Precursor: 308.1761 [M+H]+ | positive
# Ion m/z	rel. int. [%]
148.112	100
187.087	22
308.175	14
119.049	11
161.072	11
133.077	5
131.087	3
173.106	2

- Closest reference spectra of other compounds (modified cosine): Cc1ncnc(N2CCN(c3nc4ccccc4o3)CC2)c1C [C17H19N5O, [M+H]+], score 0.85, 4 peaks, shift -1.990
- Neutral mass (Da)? 307.1685
- What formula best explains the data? C19H21N3O
- For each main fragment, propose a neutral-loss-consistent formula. 187.087 C11H11N2O+; 161.072 C9H9N2O+; 148.112 C10H14N+; 133.077 C8H9N2+
- Structure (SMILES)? Cc1ccc(-c2nnc(C(C)Nc3cc(C)ccc3C)o2)cc1
- Instrument: Bruker timsTOF Pro 2
- Which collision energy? 20 eV
- CCS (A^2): 180.2
